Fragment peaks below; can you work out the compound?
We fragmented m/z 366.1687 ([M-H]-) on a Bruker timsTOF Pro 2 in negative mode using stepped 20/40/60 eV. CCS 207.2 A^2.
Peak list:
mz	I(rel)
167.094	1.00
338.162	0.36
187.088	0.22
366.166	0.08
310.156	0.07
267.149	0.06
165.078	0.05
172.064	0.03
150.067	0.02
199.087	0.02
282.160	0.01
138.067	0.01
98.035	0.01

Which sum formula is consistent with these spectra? C18H21N7O2
Canonical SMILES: CCc1ccccc1-n1cc(C(=O)N2CCCC(c3nc(=O)[nH][nH]3)C2)nn1
